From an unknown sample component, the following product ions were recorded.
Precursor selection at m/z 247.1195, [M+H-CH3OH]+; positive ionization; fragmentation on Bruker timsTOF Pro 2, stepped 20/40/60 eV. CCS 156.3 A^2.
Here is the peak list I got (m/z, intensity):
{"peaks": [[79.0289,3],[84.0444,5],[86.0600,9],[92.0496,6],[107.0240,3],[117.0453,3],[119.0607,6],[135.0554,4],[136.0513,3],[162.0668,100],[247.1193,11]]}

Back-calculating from [M+H-CH3OH]+, 247.1195 + 31.0189 yields a neutral mass of 278.1384 Da.
We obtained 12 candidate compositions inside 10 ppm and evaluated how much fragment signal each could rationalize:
C13H18N4O3 +2.0 ppm, 100%
C10H19FN4O4 -2.1 ppm, 19%
C11H23N2O4P -4.0 ppm, 19%
C8H19ClN8O +5.0 ppm, 84%
C13H18N4O3 (+2.0 ppm, RDBE 7) gives the best fit to the product ions.
Going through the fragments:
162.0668 C8H8N3O+, loss of C4H7NO
119.0607 C7H7N2+, loss of C5H8N2O2
92.0496 C6H6N+, loss of C6H9N3O2
86.0600 C4H8NO+, loss of C8H7N3O
84.0444 C4H6NO+, loss of C8H9N3O
The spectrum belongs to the C13H18N4O3 compound COC1CN(C(=O)Nc2ccc(C3CC3)nn2)CCO1.
